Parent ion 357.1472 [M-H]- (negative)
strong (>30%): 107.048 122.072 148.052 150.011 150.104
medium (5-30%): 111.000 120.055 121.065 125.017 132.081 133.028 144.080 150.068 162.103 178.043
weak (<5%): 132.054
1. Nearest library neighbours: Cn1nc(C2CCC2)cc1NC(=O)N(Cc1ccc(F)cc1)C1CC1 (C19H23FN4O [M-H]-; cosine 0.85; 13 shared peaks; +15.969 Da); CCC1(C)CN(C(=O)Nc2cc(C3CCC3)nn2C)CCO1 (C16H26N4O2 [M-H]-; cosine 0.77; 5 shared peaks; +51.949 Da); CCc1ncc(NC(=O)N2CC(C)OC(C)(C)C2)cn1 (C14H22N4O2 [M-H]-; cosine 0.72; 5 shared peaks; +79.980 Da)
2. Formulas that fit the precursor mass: C14H25F3N2O3S (+1.9 ppm), C11H24ClFN6O4 (+3.7 ppm), C18H23N4O2P (-3.9 ppm), C19H23ClN4O (-4.4 ppm), C11H21F3N6O4 (-8.8 ppm); 74 CHNOPSFCl formulas within 10 ppm
3. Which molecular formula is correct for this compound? C19H23ClN4O
4. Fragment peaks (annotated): 162.103 C9H12N3-; 150.104 C8H12N3-; 150.068 C7H8N3O-; 150.011 C8H5ClN-; 148.052 C7H6N3O-; 144.080 C10H10N-; 122.072 C6H8N3-; 111.000 C6H4Cl-
5. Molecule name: 1-[(4-chlorophenyl)methyl]-3-(3-cyclobutyl-1-methyl-1H-pyrazol-5-yl)-1-cyclopropylurea
6. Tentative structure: Cn1nc(C2CCC2)cc1NC(=O)N(Cc1ccc(Cl)cc1)C1CC1
7. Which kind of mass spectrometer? Bruker timsTOF Pro 2
8. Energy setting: 60 eV
9. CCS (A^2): 196.0
